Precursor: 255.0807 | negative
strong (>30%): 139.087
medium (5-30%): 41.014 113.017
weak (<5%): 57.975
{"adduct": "[M-H]-", "formula": "C11H16N2O3S", "smiles": "CC(C)(C)CC(=O)Nc1nc(CC(=O)O)cs1", "instrument": "Orbitrap ID-X", "collision_energy": "NCE 60%"}
